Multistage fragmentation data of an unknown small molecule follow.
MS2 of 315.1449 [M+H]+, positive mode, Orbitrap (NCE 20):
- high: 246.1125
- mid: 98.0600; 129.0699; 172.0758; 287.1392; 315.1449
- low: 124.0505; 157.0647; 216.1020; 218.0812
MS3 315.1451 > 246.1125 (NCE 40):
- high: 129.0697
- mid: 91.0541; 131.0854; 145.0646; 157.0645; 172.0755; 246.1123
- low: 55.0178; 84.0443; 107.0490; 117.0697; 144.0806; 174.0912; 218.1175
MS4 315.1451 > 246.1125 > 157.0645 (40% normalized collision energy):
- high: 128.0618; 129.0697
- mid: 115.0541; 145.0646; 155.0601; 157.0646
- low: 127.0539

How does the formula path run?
C16H19N4O3+ -(C2H3N3)-> C14H16NO3+ -(C3H7NO2)-> C11H9O+
1. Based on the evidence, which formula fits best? C16H18N4O3
2. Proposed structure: O=C(O)C1CN(C(=O)CCn2ccnn2)CC1c1ccccc1
